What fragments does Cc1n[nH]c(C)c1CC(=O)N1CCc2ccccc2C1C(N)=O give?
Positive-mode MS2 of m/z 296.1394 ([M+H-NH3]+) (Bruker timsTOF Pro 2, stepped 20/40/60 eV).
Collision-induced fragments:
MZ: 132.081 109.077 268.145 117.058 105.070
height: 100 15 10 9 5
label: [C9H10N+] [C6H9N2+] [C16H18N3O+] [C8H7N+] [C8H9+]
